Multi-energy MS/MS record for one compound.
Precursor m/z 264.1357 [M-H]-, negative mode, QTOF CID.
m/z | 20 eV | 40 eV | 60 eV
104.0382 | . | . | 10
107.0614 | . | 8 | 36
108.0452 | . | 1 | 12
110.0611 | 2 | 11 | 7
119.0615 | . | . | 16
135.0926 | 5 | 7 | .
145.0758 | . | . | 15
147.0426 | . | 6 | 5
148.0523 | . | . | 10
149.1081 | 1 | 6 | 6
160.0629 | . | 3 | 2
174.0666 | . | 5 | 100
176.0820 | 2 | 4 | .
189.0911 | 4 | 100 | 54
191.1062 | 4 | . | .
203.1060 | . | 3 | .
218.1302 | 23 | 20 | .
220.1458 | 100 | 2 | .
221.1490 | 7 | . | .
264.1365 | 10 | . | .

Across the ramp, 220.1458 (C12H18N3O-) is the base peak at the low end and 174.0666 (C9H8N3O-) at the high end.
Formula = C13H19N3O3
Name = 2-{N-ethyl-1-[2-methyl-4-(propan-2-yl)pyrimidin-5-yl]formamido}acetic acid
Smiles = CCN(CC(=O)O)C(=O)c1cnc(C)nc1C(C)C
